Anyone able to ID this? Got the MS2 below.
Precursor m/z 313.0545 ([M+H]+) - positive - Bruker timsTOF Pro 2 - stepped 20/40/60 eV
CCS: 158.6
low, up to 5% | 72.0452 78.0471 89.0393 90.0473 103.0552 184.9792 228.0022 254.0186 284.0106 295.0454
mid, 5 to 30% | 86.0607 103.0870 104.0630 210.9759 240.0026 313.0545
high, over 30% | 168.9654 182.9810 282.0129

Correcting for [M+H]+, the parent compound comes out at 313.0545 - 1.0073 = 312.0472 Da.
Allowing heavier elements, C13H17BrN2O2 fits at -0.4 ppm (RDBE 6).
Diagnostic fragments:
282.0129 C12H13BrNO2+, loss of methylamine (CH5N)
240.0026 C10H11BrNO+, loss of C3H7NO
210.9759 C9H8BrO+, loss of C4H10N2O
182.9810 C8H8Br+, loss of C5H10N2O2
168.9654 C7H6Br+, loss of C6H12N2O2
104.0630 C8H8+, loss of C5H10BrN2O2
103.0870 C4H11N2O+, loss of C9H7BrO
103.0552 C8H7+, loss of C5H11BrN2O2
86.0607 C4H8NO+, loss of C9H10BrNO
Structural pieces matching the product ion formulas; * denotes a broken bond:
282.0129 *C(=O)CCNC(=O)CCc1ccc(Br)cc1
240.0026 *CNC(=O)CCc1ccc(Br)cc1
210.9759 *C(=O)CCc1ccc(Br)cc1
182.9810 *CCc1ccc(Br)cc1
Final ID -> CNC(=O)CCNC(=O)CCc1ccc(Br)cc1 | C13H17BrN2O2
